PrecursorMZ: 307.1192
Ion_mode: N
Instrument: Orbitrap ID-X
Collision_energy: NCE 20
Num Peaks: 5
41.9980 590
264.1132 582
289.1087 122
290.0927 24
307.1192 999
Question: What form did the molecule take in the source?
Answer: [M-H]-
Question: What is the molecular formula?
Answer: C17H16N4O2
Question: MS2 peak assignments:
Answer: 289.1087 C17H13N4O-; 264.1132 C16H14N3O-; 41.9980 CNO-
Question: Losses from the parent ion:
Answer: H2O (water) to 289.1087; CHNO (isocyanic acid) to 264.1132
Question: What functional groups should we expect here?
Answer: amide, benzene ring, imidazole
Question: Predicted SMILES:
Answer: NC(=O)Cn1c(CNC(=O)c2ccccc2)nc2ccccc21
